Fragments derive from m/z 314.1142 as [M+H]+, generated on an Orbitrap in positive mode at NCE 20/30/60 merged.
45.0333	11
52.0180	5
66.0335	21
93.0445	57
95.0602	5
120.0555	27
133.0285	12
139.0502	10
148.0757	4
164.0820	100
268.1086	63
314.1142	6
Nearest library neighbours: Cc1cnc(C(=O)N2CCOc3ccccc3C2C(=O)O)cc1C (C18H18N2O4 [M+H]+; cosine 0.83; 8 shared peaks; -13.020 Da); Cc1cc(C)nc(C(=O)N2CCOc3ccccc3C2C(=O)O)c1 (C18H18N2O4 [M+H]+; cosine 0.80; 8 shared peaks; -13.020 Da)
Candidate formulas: C9H21ClN5O3P (-0.4 ppm), C16H21ClFNS (+0.6 ppm), C16H15N3O4 (+2.1 ppm), C12H22F2NO2PS (-2.5 ppm), C11H16ClN7O2 (+4.9 ppm); 21 CHNOPSFCl formulas within 5 ppm
State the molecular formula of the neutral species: C16H15N3O4
Peak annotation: 268.1086 C15H14N3O2+; 164.0820 C8H10N3O+; 133.0285 C8H5O2+; 120.0555 C6H6N3+; 93.0445 C5H5N2+
NEUTRAL_LOSSES: CH2O2 (formic acid (or H2O + CO)) to 268.1086
Which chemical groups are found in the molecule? carboxylic acid; amide; benzene ring; pyrimidine
Which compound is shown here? 4-(6-methylpyrimidine-4-carbonyl)-2,3,4,5-tetrahydro-1,4-benzoxazepine-5-carboxylic acid
Any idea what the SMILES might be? Cc1cc(C(=O)N2CCOc3ccccc3C2C(=O)O)ncn1
